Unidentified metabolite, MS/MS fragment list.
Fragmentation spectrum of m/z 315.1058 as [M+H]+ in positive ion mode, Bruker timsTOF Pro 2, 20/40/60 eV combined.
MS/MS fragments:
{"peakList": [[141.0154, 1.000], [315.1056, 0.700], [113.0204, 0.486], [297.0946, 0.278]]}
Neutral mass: 314.0979. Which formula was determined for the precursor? C16H13F2N4O+. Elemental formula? C16H12F2N4O. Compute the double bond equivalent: 12. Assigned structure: Cn1cnnc1-c1ccccc1NC(=O)c1cc(F)ccc1F.
